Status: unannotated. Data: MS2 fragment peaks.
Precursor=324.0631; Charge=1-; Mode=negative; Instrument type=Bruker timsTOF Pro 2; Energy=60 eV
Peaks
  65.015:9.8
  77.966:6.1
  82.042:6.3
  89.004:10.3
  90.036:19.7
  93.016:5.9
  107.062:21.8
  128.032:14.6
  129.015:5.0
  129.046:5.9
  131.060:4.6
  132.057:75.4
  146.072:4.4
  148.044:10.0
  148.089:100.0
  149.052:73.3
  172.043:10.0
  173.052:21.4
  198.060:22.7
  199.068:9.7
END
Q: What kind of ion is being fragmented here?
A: [M-H]-
Q: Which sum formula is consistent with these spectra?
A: C14H13F2N3O2S
Q: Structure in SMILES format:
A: c1(F)ccc(F)c(S(=O)(=O)Nc2cc(C3CC3)nc(C)n2)c1
Q: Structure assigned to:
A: N-(6-cyclopropyl-2-methylpyrimidin-4-yl)-2,5-difluorobenzene-1-sulfonamide
